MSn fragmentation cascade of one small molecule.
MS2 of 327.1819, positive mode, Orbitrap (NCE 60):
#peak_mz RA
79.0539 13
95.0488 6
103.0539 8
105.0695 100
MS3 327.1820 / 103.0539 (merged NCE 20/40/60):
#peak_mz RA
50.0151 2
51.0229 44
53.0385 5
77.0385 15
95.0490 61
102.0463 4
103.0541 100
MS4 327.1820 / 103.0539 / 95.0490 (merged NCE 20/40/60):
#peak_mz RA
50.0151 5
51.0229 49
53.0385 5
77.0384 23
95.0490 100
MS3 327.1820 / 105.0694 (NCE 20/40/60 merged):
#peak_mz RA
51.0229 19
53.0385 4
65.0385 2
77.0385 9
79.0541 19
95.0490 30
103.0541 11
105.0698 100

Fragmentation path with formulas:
C18H23N4O2+, minus C10H16N4O2 gives C8H7+
C18H23N4O2+, minus C10H14N4O2 gives C8H9+
{"adduct": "[M+H]+", "formula": "C18H22N4O2", "smiles": "Cc1ccccc1CN(C)C(=O)c1ccnc(N2CCOCC2)n1"}
